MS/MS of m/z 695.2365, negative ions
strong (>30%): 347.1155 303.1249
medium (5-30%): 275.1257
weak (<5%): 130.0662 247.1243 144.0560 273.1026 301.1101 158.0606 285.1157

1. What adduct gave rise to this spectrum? [2M-H]-
2. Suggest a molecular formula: C19H16N4O3
3. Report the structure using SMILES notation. O=C(O)C1Cc2ccccc2CN1C(=O)c1ccc(-n2ccnn2)cc1
4. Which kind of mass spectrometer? Bruker timsTOF Pro 2
5. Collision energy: 40 eV
6. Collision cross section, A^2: 254.9
